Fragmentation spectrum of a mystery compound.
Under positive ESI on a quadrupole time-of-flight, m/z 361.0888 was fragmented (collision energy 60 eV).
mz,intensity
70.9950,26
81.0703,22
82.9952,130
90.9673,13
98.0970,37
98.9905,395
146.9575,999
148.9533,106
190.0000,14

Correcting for [M+H]+, the parent compound comes out at 361.0888 - 1.0073 = 360.0815 Da.
Neutral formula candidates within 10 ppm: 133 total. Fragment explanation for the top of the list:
C14H20N2O5S2 +0.4 ppm, 100%
C13H20Cl2F2N2O3 -1.1 ppm, 99%
C11H21FN2O6S2 -2.7 ppm, 100%
Result: C14H20N2O5S2 (+0.4 ppm, RDBE 6). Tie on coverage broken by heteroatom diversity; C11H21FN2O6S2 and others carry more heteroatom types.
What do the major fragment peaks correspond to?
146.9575 C4H3O2S2+, loss of C10H18N2O3
98.0970 C6H12N+, loss of C8H9NO5S2
82.9952 C4H3S+, loss of C10H18N2O5S
Fragment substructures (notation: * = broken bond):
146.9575 *S(=O)(=O)c1cccs1
98.0970 *NC1(*)CCCCC1
82.9952 *c1cccs1
Final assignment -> 1-[2-(N-methylthiophene-2-sulfonamido)acetamido]cyclohexane-1-carboxylic acid, C14H20N2O5S2, CN(CC(=O)NC1(C(=O)O)CCCCC1)S(=O)(=O)c1cccs1
